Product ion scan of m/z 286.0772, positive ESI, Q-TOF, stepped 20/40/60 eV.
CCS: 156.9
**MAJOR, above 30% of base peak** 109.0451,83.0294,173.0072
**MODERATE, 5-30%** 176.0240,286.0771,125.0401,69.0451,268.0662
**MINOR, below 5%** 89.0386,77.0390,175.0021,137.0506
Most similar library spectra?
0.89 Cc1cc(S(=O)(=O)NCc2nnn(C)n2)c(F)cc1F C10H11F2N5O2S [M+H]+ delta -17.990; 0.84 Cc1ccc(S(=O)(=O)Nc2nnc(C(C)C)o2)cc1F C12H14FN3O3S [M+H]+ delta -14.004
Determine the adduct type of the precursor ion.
[M+H]+
Which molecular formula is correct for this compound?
C10H12FN5O2S
Losses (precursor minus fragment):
H2O (water) to 268.0662
Structure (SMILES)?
Cc1cccc(F)c1S(=O)(=O)NCc1nnn(C)n1
Which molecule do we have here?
2-fluoro-6-methyl-N-[(2-methyl-2H-1,2,3,4-tetrazol-5-yl)methyl]benzene-1-sulfonamide
